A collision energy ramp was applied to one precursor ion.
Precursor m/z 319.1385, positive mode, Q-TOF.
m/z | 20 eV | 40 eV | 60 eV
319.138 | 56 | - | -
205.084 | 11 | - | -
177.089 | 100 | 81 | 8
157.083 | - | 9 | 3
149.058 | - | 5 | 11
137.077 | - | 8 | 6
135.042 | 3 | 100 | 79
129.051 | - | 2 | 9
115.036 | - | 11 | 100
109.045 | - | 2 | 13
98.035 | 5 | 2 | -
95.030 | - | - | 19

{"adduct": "[M+H]+", "fragments": "205.084 C10H12F3O+; 177.089 C9H12F3+; 149.058 C7H8F3+; 135.042 C6H6F3+", "formula": "C13H17F3N4O2", "smiles": "C1CC2(C(F)(F)F)CCC1(C(=O)NCc1nnc(N)o1)CC2", "name": "N-[(5-amino-1,3,4-oxadiazol-2-yl)methyl]-4-(trifluoromethyl)bicyclo[2.2.2]octane-1-carboxamide"}
